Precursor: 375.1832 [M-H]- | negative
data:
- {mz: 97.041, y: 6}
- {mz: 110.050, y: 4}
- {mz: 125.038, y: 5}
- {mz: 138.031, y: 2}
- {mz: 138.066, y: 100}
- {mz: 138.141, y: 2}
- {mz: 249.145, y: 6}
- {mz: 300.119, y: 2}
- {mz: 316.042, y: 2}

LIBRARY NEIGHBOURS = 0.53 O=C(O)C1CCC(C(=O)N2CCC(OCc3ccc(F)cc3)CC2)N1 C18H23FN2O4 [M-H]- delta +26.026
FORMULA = C19H25FN4O3
RDBE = 9
SMILES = C1(C)CN(C(=O)NC(C)Cc2ccc(F)cc2C)CC(c2nc(C)no2)O1
INSTRUMENT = Bruker timsTOF Pro 2
COLLISION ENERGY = 20 eV
CCS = 186.4
